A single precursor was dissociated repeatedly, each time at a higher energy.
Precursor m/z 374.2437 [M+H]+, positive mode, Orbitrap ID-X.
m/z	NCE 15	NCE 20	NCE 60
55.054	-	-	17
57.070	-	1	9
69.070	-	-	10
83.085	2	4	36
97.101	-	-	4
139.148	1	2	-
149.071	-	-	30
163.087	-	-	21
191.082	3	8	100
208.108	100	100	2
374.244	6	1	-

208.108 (C10H14N3O2+) is most intense at low collision energy but is overtaken by 191.082 (C10H11N2O2+) at high collision energy.
Q: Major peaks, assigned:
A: 208.108 C10H14N3O2+; 191.082 C10H11N2O2+; 163.087 C9H11N2O+; 149.071 C8H9N2O+; 83.085 C6H11+; 55.054 C4H7+
Q: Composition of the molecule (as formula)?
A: C21H31N3O3
Q: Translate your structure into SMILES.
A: COc1ccc2c(c1)n(CCN)c(=O)n2C(=O)C1CC(C)CCC1C(C)C
